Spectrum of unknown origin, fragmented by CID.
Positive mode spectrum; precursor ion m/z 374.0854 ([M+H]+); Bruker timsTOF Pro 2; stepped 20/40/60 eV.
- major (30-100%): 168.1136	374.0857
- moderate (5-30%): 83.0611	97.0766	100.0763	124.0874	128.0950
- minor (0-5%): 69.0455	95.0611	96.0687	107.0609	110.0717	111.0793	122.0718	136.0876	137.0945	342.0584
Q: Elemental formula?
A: C14H19N3O5S2
Q: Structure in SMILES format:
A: COCCn1nc(C)c(NS(=O)(=O)c2cc(C)c(C(=O)O)s2)c1C
